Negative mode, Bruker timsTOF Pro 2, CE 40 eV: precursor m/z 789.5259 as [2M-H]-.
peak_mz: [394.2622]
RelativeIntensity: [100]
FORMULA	C23H33N5O
FRAGMENTS	394.2622 C23H32N5O-
